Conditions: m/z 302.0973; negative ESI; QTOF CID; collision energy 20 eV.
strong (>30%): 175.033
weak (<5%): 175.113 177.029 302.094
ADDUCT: [M-H]-
NEUTRAL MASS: 303.1041
FORMULA: C15H17N3O2S
RDBE: 9
NAME: 3-(2-cyclopropyl-2-hydroxyethyl)-1-(3-phenyl-1,2-thiazol-5-yl)urea
SMILES: O=C(NCC(O)C1CC1)Nc1cc(-c2ccccc2)ns1
